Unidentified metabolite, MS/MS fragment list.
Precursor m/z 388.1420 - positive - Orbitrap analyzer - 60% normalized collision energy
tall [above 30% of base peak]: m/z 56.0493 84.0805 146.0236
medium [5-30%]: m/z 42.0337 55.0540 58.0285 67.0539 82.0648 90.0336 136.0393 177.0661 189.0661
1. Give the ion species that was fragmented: [M+H]+
2. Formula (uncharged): C20H22ClN3O3
3. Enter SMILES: CNC(=O)c1cccc(NC(=O)N2CCC(Oc3ccccc3Cl)CC2)c1
